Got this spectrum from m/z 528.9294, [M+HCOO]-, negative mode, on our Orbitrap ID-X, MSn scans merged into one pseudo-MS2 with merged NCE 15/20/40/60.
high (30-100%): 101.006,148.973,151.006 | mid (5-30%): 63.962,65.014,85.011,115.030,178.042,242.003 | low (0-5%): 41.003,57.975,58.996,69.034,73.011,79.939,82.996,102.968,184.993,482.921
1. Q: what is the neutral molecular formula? C18H14BrClN2O3S2
2. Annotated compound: 4-bromo-N-(3-(4-chlorophenyl)-5,5-dioxidotetrahydrothieno[3,4-d][1,3]thiazol-2(3H)-ylidene)benzamide
3. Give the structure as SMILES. O=C(N=C1SC2CS(=O)(=O)CC2N1c1ccc(Cl)cc1)c1ccc(Br)cc1
